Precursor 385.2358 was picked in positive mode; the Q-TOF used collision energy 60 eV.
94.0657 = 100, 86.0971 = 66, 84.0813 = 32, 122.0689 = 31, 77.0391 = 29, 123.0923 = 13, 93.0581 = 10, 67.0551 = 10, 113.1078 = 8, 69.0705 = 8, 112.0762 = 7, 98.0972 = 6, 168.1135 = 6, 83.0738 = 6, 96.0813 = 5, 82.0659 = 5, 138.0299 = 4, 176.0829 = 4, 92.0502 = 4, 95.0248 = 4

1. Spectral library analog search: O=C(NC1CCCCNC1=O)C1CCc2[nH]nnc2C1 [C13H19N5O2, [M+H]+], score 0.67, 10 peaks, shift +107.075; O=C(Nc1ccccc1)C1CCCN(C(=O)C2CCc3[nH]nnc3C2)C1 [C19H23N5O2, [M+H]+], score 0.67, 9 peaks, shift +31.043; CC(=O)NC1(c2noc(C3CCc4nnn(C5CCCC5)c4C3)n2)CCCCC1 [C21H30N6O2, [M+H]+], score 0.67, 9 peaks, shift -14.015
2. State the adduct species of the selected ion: [M+H]+
3. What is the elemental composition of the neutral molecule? C20H28N6O2
4. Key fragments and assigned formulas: 123.0923 C7H11N2+; 94.0657 C6H8N+; 93.0581 C6H7N+; 86.0971 C5H12N+; 84.0813 C5H10N+
5. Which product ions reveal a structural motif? 84.0813 = tetrahydropyridinium (piperidine type)
6. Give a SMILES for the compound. n1(C2CCCC2)nnc2c1CC(c1nc(CC(=O)N3CCCCC3)no1)CC2
